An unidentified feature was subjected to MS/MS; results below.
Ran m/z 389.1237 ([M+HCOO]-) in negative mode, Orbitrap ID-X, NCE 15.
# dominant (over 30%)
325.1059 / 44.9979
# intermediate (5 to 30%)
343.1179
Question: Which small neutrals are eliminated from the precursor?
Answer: CH2O2 (formic acid from the adduct) to 343.1179
Question: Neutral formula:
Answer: C19H20O6
Question: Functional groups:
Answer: lactone, alcohol, furan
Question: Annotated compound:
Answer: Teuflidin
Question: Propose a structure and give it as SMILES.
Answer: CC1CC2OC(=O)C3=C2C(CCC3O)C12CC(c1ccoc1)OC2=O
